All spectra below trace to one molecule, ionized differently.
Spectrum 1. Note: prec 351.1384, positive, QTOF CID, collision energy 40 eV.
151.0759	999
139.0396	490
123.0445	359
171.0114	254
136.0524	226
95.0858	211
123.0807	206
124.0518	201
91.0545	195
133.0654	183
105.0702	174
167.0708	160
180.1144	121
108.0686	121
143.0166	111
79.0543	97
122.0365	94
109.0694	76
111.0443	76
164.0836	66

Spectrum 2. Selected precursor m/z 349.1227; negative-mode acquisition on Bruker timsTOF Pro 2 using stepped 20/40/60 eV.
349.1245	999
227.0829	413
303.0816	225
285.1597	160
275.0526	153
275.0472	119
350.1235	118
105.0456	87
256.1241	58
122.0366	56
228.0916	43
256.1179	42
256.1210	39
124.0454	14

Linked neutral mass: 350.1311 from 351.1384 as [M+H]+, 350.1300 from 349.1227 as [M-H]-
- What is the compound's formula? C17H22N2O4S
- Annotated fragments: from the [M+H]+ precursor, 180.1144 C11H16O2+; 151.0759 C9H11O2+; 133.0654 C9H9O+; 123.0807 C8H11O+; 105.0702 C8H9+
- Structure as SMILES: N(c1ncccc1C)S(=O)(=O)c1cc(OCC)c(C)cc1OCC
